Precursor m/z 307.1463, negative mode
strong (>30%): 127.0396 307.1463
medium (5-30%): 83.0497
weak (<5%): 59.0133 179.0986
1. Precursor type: [M-H]-
2. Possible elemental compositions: C16H21FN2O3 (-0.1 ppm), C17H25O3P (-1.8 ppm), C9H21FN8OS (-2.4 ppm), C13H22F2N2O4 (-3.9 ppm), C11H25ClN6S (-4.6 ppm); 14 CHNOPSFCl formulas within 5 ppm
3. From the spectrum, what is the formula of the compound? C16H21FN2O3
4. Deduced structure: CC(CC(=O)O)CC(=O)N1CCN(c2ccc(F)cc2)CC1
5. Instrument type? Orbitrap ID-X
6. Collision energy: NCE 20
